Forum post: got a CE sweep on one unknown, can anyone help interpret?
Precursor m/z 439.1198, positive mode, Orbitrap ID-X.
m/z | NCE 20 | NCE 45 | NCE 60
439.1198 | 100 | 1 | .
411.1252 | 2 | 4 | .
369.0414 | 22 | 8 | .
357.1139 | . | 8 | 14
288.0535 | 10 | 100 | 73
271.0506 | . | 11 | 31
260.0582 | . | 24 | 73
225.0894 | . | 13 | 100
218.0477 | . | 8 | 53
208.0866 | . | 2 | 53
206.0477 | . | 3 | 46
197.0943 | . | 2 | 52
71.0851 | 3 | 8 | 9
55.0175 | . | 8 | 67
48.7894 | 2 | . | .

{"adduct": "[M+H]+", "fragments": "369.0414 C14H14ClN4O4S+, 357.1139 C15H22ClN4O2S+, 288.0535 C14H11ClN3O2+, 260.0582 C13H11ClN3O+, 218.0477 C11H9ClN3+, 208.0866 C13H10N3+, 206.0477 C10H9ClN3+, 55.0175 C3H3O+", "formula": "C19H23ClN4O4S", "smiles": "Cc1nn2c(c1-c1ccc(Cl)c(S(=O)(=O)NCCC(C)C)c1)NC(=O)CCC2=O"}
